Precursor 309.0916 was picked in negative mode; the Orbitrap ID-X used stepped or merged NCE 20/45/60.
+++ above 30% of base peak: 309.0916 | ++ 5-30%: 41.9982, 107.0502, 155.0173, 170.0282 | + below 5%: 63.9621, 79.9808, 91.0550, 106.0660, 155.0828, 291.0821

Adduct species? [M-H]-
Molecular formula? C14H18N2O4S
Top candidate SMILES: Cc1ccccc1S(=O)(=O)NC(=O)C1CCN(C)C(=O)C1
